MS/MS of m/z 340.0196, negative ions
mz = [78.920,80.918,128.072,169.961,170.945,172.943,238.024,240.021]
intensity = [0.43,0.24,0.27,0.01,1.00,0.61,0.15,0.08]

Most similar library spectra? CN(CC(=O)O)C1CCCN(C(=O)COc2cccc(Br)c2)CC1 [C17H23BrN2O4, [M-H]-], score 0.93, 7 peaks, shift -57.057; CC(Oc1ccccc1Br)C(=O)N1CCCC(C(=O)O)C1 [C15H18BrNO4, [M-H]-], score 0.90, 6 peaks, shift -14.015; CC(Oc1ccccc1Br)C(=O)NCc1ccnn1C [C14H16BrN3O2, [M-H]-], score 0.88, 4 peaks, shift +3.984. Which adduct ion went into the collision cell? [M-H]-. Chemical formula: C14H16BrNO4. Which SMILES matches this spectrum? O(CC(=O)N1CCCC(C(=O)O)C1)c1cccc(Br)c1. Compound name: 1-[2-(3-bromophenoxy)acetyl]piperidine-3-carboxylic acid. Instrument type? Bruker timsTOF Pro 2. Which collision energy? 40 eV. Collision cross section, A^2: 171.2.
